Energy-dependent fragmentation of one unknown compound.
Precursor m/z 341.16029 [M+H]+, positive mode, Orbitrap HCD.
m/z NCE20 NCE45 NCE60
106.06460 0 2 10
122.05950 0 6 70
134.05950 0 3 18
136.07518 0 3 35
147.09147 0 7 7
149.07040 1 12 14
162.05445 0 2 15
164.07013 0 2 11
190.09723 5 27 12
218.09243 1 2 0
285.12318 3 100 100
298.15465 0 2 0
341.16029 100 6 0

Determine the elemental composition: C18H20N4O3. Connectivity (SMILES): COc1ccc(NC(=O)Cn2c(C)cc(-c3nnc(C)o3)c2C)cc1. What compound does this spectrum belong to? 2-[2,5-dimethyl-3-(5-methyl-1,3,4-oxadiazol-2-yl)-1H-pyrrol-1-yl]-N-(4-methoxyphenyl)acetamide.
